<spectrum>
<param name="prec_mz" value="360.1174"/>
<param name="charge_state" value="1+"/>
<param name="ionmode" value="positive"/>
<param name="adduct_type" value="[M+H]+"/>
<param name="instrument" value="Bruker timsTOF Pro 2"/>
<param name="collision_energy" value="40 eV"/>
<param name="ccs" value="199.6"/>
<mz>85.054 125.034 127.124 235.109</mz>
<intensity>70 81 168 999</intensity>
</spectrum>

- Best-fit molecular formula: C15H16F3N3O4
- What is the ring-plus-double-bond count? 8
- Functional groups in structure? methoxy, pyridine, trifluoromethyl
- Top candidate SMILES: COC1(c2nnc(COc3ccc(C(F)(F)F)nc3C)o2)CCOC1
- Chemical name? 3-{[5-(3-methoxyoxolan-3-yl)-1,3,4-oxadiazol-2-yl]methoxy}-2-methyl-6-(trifluoromethyl)pyridine
